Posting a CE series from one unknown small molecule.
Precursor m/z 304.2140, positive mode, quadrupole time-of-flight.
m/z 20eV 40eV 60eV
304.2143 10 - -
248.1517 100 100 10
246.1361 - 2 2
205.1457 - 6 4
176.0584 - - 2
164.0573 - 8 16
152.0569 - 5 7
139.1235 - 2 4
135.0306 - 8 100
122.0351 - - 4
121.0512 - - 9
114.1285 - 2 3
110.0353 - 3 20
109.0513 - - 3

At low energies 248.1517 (C12H18N5O+) dominates the spectrum; 135.0306 (C5H3N4O+) does so at high energies.
1. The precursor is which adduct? [M+H]+
2. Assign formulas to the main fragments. 248.1517 C12H18N5O+; 164.0573 C6H6N5O+; 135.0306 C5H3N4O+
3. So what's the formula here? C16H25N5O
4. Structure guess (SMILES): CCC1CCCN(c2nc3c(cnn3C(C)(C)C)c(=O)[nH]2)C1
